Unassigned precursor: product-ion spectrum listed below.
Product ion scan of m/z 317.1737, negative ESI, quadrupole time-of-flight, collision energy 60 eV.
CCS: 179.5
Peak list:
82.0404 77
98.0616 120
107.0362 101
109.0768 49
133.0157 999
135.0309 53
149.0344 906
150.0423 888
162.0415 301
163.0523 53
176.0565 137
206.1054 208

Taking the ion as [M-H]-, the neutral mass is 317.1737 + 1.0073 = 318.1810 Da.
Accurate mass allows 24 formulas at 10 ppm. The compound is C15H22N6O2 (+1.7 ppm, 8 rings plus double bonds).
MS2 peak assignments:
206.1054 C9H12N5O-, loss of C6H9NO
176.0565 C7H6N5O-, loss of C8H15NO
162.0415 C6H4N5O-, loss of C9H17NO
150.0423 C5H4N5O-, loss of C10H17NO
135.0309 C5H3N4O-, loss of C10H18N2O
133.0157 C5HN4O-, loss of C10H20N2O
109.0768 C6H9N2-, loss of C9H12N4O2
107.0362 C4H3N4-, loss of C11H18N2O2
98.0616 C5H8NO-, loss of C10H13N5O
Conclusion: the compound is CC(C)(C)n1ncc2c(=O)[nH]c(N3CCCC(C(N)=O)C3)nc21, formula C15H22N6O2.
